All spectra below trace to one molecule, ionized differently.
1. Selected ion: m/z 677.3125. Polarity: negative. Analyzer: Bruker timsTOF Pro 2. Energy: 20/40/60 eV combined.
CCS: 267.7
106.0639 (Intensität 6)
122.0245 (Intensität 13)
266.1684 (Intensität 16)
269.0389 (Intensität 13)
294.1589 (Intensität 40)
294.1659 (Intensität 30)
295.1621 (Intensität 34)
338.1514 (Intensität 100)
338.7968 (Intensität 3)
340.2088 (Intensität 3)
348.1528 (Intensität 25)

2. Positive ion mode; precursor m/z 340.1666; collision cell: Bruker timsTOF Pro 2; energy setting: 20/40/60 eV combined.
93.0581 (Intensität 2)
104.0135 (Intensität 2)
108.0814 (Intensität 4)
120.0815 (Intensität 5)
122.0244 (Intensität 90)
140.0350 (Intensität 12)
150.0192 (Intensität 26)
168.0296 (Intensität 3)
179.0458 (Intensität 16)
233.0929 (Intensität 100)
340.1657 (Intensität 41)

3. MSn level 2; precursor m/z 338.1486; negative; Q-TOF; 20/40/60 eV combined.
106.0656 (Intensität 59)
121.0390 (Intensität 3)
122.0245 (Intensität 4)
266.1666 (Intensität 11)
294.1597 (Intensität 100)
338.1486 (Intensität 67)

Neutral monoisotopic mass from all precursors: 339.1599 from 677.3125 as [2M-H]-; 339.1593 from 340.1666 as [M+H]+; 339.1559 from 338.1486 as [M-H]-.
1. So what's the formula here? C19H21N3O3
2. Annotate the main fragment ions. from the [M+H]+ precursor, 233.0929 C12H13N2O3+; 179.0458 C8H7N2O3+; 150.0192 C7H4NO3+; 122.0244 C6H4NO2+; 120.0815 C8H10N+
3. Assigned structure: CN(c1ccccc1)C1CCN(C(=O)c2ccnc(C(=O)O)c2)CC1
